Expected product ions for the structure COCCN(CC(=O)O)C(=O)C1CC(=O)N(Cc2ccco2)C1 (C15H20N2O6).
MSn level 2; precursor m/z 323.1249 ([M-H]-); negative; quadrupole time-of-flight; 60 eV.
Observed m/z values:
>30% | 109.0161,110.0236 [C5H4NO2-],111.0317
5-30% | 81.0333 [C5H5O-],82.0289 [C4H4NO-],84.0449 [C4H6NO-],92.0491 [C6H6N-],94.0290 [C5H4NO-],96.0449 [C5H6NO-],110.0604 [C6H8NO-],112.0396 [C5H6NO2-],120.0458 [C7H6NO-],132.0664 [C5H10NO3-],138.0557 [C7H8NO2-],150.0556 [C8H8NO2-],190.0514 [C10H8NO3-]
